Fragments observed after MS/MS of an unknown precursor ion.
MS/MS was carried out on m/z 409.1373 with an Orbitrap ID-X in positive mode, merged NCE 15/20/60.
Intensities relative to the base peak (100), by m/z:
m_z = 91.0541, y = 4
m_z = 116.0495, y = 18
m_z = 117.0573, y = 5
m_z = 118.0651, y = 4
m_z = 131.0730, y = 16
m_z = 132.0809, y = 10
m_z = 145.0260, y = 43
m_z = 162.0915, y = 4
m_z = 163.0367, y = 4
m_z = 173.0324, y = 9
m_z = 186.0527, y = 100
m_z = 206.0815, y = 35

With [M+H]+ as the ion type, we get M = 409.1373 - 1.0073 = 408.1300.
Formula: C20H19F3N2O4, +0.8 ppm, RDBE 11 (one of 97 candidates at 5 ppm).
Major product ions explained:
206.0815 C11H12NO3+, loss of C9H8F3NO
186.0527 C9H7F3N+, loss of C11H13NO4
145.0260 C7H4F3+, loss of C13H16N2O4
131.0730 C9H9N+, loss of C11H11F3NO4
116.0495 C8H6N+, loss of C12H14F3NO4
Rough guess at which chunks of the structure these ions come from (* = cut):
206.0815 *Cc1ccccc1C(=NOC)C(=O)OC
186.0527 *N=C(C)c1cccc(C(F)(F)F)c1
145.0260 *c1cccc(C(F)(F)F)c1
116.0495 *N=C(C)c1cccc(*)c1
Hit: Trifloxystrobin, C20H19F3N2O4, CON=C(C(=O)OC)c1ccccc1CON=C(C)c1cccc(C(F)(F)F)c1
Class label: Benzene and substituted derivatives / Trifluoromethylbenzenes
